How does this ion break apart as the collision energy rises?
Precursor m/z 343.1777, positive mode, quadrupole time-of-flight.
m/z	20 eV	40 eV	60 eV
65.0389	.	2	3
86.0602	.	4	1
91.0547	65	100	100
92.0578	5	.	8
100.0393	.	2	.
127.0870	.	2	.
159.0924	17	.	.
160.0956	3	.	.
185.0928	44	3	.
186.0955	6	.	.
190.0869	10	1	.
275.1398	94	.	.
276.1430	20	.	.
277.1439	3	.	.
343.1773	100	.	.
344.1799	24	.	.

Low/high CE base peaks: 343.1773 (C18H23N4O3+) / 91.0547 (C7H7+).
{"adduct": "[M+H]+", "fragments": "275.1398 C15H19N2O3+, 190.0869 C11H12NO2+, 185.0928 C8H13N2O3+, 159.0924 C10H11N2+, 91.0547 C7H7+", "formula": "C18H22N4O3", "smiles": "CC(Cn1cccn1)NC(=O)C1COCC(=O)N1Cc1ccccc1", "name": "4-benzyl-5-oxo-N-[1-(1H-pyrazol-1-yl)propan-2-yl]morpholine-3-carboxamide"}
